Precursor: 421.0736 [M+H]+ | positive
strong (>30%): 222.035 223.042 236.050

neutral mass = 420.0659
formula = C18H17ClN4O4S
groups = amide; methoxy; thioether; benzene ring; pyridine; pyrimidine; aryl chloride
smiles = COc1ccc(Cl)cc1NC(=O)CSc1ccnc2c1c(=O)n(C)c(=O)n2C
instrument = Orbitrap ID-X
collision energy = NCE 60%
